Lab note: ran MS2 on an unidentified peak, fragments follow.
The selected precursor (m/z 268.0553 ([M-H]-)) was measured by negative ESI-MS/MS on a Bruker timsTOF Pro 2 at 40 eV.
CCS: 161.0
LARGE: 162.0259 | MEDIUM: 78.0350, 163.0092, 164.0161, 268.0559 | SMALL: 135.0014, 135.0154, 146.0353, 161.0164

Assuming [M-H]-, what neutral mass results? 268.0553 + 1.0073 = 269.0626 Da.
formula_candidates=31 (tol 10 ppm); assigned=C14H11N3OS; error=+1.1 ppm; rdbe=11
Observed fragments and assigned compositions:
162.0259 C8H6N2S-, loss of C6H4NO
161.0164 C8H5N2S-, loss of C6H5NO
135.0154 C7H5NS-, loss of C7H5N2O
78.0350 C5H4N-, loss of C9H6N2OS
Annotated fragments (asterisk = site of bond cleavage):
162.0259 *Nc1nc2ccc(C)cc2s1
161.0164 *Nc1nc2ccc(C)cc2s1
135.0154 *c1ccc2nc(*)sc2c1
78.0350 *c1ccncc1
Structure: Cc1ccc2nc(NC(=O)c3ccncc3)sc2c1 (C14H11N3OS).
